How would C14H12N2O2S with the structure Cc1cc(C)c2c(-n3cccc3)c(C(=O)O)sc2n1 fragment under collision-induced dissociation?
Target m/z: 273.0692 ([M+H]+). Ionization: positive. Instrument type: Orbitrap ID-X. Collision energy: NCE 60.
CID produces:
229.0792 184 C13H13N2S+
227.0641 280 C13H11N2S+
226.0561 153 C13H10N2S+
214.0562 999 C12H10N2S+
213.0483 664 C12H9N2S+
202.0688 144
201.0608 163
196.0994 377
195.0918 649
187.0451 572
186.0372 354
181.0762 250
180.0683 237
179.0605 171
172.0214 165 C10H6NS+
168.0808 364
167.0730 162
163.0450 303 C9H9NS+
162.0371 356 C9H8NS+
154.0651 216
